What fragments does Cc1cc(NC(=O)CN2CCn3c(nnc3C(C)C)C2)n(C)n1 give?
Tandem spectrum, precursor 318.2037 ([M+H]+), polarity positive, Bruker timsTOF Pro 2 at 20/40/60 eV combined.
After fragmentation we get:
strong (>30%): 318.2040 [C15H24N7O+]
medium (5-30%): 112.0872 [C5H10N3+] 124.0872 [C6H10N3+] 135.0919 [C8H11N2+] 136.0960 138.0665 [C6H8N3O+] 138.1028 [C7H12N3+] 151.1234 165.1138 [C8H13N4+] 166.1216 179.1297 [C9H15N4+]
weak (<5%): 70.0648 [C4H8N+] 121.0766 [C7H9N2+] 126.1024 [C6H12N3+] 150.1030 [C8H12N3+] 151.0998 [C7H11N4+]
CCS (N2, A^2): 179.5
